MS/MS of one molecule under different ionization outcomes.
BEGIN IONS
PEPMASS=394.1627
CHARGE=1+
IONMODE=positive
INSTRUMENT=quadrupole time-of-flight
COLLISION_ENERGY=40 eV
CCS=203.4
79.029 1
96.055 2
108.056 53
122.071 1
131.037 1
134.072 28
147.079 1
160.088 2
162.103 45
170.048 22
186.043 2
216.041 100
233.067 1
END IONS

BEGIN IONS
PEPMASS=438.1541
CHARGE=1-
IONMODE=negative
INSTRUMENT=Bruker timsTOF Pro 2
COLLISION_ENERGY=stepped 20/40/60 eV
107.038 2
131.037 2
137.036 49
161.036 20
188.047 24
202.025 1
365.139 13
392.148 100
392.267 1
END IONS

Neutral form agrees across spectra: 393.1554 from 394.1627 as [M+H]+, 393.1559 from 438.1541 as [M+HCOO]-.
formula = C19H19N7O3
fragments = from the [M+HCOO]- precursor, 392.148 C19H18N7O3-; 365.139 C18H17N6O3-; 188.047 C9H6N3O2-
smiles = O=C(NC1CCN(c2ncccn2)CC1)c1cnn(-c2ccc([N+](=O)[O-])cc2)c1
